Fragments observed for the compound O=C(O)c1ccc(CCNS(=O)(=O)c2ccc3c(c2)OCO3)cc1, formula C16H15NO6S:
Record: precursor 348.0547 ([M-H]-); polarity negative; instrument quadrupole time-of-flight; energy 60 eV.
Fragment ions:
strong (>30%): 92.027 [C6H4O-] 93.035 [C6H5O-] 108.022 [C6H4O2-]
medium (5-30%): 77.965 [NO2S-] 91.019 [C6H3O-] 118.066 [C8H8N-] 120.022 [C7H4O2-] 121.029 [C7H5O2-]
CCS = 170.8
